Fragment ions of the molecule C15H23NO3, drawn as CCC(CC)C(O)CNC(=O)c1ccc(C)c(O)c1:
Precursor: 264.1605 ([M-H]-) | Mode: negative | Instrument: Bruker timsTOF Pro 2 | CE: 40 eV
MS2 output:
106.042[63] C7H6O-;107.050[100] C7H7O-;119.052[7] C8H7O-;132.045[11] C8H6NO-;134.061[7] C8H8NO-;135.044[16] C8H7O2-;146.060[8] C9H8NO-;150.056[16] C8H8NO2-;162.056[48] C9H8NO2-;164.071[36] C9H10NO2-
174.057[5] C10H8NO2-;191.059[6]
Ion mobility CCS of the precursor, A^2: 175.0
